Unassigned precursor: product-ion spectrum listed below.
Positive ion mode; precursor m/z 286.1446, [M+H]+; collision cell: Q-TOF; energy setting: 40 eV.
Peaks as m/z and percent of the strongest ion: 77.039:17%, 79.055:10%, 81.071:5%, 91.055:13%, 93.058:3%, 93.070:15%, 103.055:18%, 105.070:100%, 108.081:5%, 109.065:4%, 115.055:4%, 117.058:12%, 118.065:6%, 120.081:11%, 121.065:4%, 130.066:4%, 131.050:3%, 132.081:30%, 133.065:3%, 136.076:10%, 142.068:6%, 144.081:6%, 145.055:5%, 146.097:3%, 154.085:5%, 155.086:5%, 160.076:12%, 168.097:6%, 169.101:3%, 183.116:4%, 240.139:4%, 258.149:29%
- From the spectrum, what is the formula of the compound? C17H19NO3
- Give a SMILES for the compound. O=C(O)C1CC12CCN(C(=O)C1Cc3ccccc31)CC2
- Which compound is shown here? 6-{bicyclo[4.2.0]octa-1,3,5-triene-7-carbonyl}-6-azaspiro[2.5]octane-1-carboxylic acid
